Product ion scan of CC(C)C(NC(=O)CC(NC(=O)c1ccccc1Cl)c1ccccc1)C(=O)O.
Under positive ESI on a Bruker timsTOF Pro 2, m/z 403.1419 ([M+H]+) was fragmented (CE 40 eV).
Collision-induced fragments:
mass = { 98.0602, 103.0545, 105.0700, 116.0709, 131.0497, 138.9950, 244.0529 };
RelativeIntensity = { 15, 11, 27, 14, 77, 100, 11 };
annotation = ["C5H8NO+", "C8H7+", "C8H9+", "C5H10NO2+", "C9H7O+", "C7H4ClO+", "C14H11ClNO+"]
